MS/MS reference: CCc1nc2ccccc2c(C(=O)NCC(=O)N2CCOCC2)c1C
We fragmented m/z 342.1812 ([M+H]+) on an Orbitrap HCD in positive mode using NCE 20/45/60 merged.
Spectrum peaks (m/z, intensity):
m/z: 69.033 155.073 170.096 171.104 198.091 227.118 255.113 342.181
abundance: 2 3 24 33 86 100 14 80
annotation: [C4H5O+] [C11H9N+] [C12H12N+] [C12H13N+] [C13H12NO+] [C14H15N2O+] [C15H15N2O2+] [C19H24N3O3+]
